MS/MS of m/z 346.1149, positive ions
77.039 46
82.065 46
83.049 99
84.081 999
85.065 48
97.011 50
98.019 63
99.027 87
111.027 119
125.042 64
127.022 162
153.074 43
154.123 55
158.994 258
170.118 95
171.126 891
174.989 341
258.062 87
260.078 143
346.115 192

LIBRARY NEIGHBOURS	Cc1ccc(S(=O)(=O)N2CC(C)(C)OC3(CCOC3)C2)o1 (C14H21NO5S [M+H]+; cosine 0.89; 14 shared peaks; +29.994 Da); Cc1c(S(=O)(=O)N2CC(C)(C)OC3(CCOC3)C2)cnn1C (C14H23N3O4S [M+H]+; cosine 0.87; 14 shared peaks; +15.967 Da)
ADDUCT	[M+H]+
NEUTRAL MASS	345.1069
CANDIDATE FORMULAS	C14H21FN3O2PS (0.0 ppm), C15H23NO4S2 (+2.2 ppm), C10H24ClN5O2S2 (+4.7 ppm), C12H19N5O5S (-8.9 ppm), C10H13F2N9O3 (-9.6 ppm); 75 CHNOPSFCl formulas within 10 ppm
FORMULA	C15H23NO4S2
SMILES	Cc1cc(C)c(S(=O)(=O)N2CC(C)(C)OC3(CCOC3)C2)s1
INSTRUMENT	Bruker timsTOF Pro 2
COLLISION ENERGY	20/40/60 eV combined
CCS	177.8
